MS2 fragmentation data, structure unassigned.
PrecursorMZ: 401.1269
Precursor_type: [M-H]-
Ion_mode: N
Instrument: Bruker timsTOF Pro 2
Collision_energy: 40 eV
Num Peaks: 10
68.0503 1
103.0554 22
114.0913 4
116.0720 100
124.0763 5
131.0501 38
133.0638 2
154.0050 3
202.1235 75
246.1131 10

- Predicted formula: C21H23ClN2O4
- Structure, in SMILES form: c1cccc(C(CC(=O)NC(C(=O)O)C(C)C)NC(=O)c2ccccc2Cl)c1
